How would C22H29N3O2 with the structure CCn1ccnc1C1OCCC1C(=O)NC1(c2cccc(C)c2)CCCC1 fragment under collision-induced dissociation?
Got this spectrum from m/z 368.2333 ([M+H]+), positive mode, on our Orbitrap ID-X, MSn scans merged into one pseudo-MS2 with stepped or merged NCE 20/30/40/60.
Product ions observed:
- +++ > 30 %: 105.0698 [C8H9+]	167.1179 [C9H15N2O+]	193.0972 [C10H13N2O2+]
- ++ 5–30 %: 69.0334 [C4H5O+]	77.0385 [C6H5+]	79.0542 [C6H7+]	95.0491 [C6H7O+]	125.0710 [C6H9N2O+]
